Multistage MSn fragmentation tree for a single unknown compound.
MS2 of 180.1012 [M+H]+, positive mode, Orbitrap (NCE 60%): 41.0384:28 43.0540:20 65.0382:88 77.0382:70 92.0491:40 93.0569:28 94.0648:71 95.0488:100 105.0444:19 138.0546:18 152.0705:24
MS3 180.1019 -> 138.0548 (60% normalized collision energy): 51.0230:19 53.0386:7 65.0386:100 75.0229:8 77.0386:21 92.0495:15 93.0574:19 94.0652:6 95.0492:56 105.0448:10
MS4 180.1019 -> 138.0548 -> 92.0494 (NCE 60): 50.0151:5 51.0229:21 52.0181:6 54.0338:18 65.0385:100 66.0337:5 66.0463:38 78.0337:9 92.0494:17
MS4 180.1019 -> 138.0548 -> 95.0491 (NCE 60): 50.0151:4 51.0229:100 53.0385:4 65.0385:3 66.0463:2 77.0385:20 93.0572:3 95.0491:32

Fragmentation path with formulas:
C10H14NO2+ -(C3H6)-> C7H8NO2+ -(CH2O2)-> C6H6N+
C10H14NO2+ -(C3H6)-> C7H8NO2+ -(CHNO)-> C6H7O+
1. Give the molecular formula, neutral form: C10H13NO2
2. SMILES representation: CC(C)Nc1cccc(C(=O)O)c1
